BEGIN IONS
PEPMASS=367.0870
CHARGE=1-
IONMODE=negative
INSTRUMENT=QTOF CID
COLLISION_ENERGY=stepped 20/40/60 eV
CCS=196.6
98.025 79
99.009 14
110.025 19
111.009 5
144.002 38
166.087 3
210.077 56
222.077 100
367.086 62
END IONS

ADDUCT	[M-H]-
NEUTRAL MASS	368.0939
FORMULA	C17H18ClFN2O4
GROUPS	carboxylic acid; amide; lactam; benzene ring; aryl fluoride; aryl chloride
SMILES	O=C(O)CC1CC(NC(=O)C2CC(=O)N(c3ccc(Cl)c(F)c3)C2)C1
